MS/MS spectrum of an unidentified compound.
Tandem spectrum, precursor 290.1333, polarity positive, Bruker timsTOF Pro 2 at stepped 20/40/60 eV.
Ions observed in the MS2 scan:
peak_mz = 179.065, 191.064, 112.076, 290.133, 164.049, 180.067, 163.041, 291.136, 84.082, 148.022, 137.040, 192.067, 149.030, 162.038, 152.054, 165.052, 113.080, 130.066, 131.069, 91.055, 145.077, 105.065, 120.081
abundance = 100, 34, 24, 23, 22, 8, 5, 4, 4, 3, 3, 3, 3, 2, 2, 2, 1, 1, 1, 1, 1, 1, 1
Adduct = [M+H]+
Neutral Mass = 289.1249
Precursor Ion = C15H20N3OS+
Fragments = 191.064 C10H11N2S+; 179.065 C9H11N2S+; 148.022 C8H6NS+; 112.076 C6H10NO+; 84.082 C5H10N+
Diagnostic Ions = 84.082 = tetrahydropyridinium (piperidine type)
Formula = C15H19N3OS
Rdbe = 8
Groups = lactam; aniline nitrogen; benzene ring; thiazole
Smiles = Cc1ccc2sc(NCC3CCCNC3=O)nc2c1C
